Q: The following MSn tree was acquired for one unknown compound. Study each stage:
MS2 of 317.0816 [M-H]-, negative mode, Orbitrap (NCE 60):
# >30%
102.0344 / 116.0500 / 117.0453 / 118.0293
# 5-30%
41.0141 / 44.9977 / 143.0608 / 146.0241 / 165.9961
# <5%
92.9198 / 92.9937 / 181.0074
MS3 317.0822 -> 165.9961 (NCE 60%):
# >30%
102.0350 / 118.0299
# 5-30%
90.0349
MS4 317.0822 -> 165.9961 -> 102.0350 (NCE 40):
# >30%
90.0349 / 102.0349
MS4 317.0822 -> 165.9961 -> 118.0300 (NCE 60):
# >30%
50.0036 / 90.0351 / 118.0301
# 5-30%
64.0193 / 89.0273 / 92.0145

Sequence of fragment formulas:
C13H13N6O2S- -(C6H9N5)-> C7H4NO2S- -(O2S)-> C7H4N-
C13H13N6O2S- -(C6H9N5)-> C7H4NO2S- -(OS)-> C7H4NO-
What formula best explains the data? C13H14N6O2S
Structure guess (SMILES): c1cc(C#N)ccc1S(=O)(=O)NC1CCc2nnnn2CC1
